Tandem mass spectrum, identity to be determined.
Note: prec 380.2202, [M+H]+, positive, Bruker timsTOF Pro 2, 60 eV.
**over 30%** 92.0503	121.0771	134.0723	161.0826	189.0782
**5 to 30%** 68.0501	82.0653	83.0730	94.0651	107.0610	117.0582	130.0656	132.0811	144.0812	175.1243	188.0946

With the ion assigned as [M+H]+, the free molecule has mass 380.2202 - 1.0073 = 379.2129.
Taking C20H25N7O from the 42 candidates at 10 ppm (+2.3 ppm error, RDBE 12).
Sub-formulas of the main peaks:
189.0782 C9H9N4O+, loss of C11H17N3
161.0826 C8H9N4+, loss of C12H17N3O
144.0812 C10H10N+, loss of C10H16N6O
121.0771 C7H9N2+, loss of C13H17N5O
92.0503 C6H6N+, loss of C14H20N6O
Here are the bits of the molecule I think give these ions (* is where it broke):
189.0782 *C(=O)Cc1nc2nc(C)cc(C)n2n1
161.0826 *Cc1nc2nc(C)cc(C)n2n1
92.0503 *Cc1ccccn1
These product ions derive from Cc1cc(C)n2nc(CC(=O)NC3CCN(Cc4ccccn4)CC3)nc2n1, molecular formula C20H25N7O.
